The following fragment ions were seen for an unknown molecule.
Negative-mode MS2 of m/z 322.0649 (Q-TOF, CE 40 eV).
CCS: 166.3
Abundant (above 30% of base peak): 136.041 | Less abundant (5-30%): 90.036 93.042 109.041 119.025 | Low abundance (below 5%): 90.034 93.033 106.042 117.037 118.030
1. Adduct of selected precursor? [M-H]-
2. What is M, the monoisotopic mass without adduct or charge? 323.0718
3. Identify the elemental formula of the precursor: C14H10F2N3O4-
4. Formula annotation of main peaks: 136.041 C7H6NO2-; 119.025 C6H3N2O-; 118.030 C7H4NO-; 109.041 C5H5N2O-; 90.034 C6H4N-
5. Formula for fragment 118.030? C7H4NO-
6. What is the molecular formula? C14H11F2N3O4
7. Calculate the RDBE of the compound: 10
8. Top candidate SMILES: O=C(Cc1ccccc1[N+](=O)[O-])Nc1ncccc1OC(F)F
